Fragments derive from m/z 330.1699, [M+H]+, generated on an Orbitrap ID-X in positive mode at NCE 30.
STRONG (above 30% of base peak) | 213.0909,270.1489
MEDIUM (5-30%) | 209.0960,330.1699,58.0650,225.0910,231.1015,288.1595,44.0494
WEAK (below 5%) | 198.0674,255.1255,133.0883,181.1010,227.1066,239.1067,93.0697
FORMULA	C19H23NO4
CLASS	Amaryllidaceae alkaloids
GROUPS	ester; methoxy; tertiary amine; benzene ring
SMILES	COc1ccc2c3c1OC1CC(OC(C)=O)C=CC31CCN(C)C2
NAME	O-Acetylgalanthamine
MAIN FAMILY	Amaryllidaceae
